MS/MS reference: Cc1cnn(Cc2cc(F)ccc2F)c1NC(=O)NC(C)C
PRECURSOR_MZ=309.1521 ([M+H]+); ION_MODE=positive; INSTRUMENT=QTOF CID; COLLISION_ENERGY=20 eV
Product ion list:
major [above 30% of base peak]: 224.100 [C11H12F2N3+], 250.079 [C12H10F2N3O+], 309.153 [C15H19F2N4O+]
moderate [5-30%]: 127.036 [C7H5F2+]
minor [below 5%]: 186.110, 267.106 [C12H13F2N4O+]
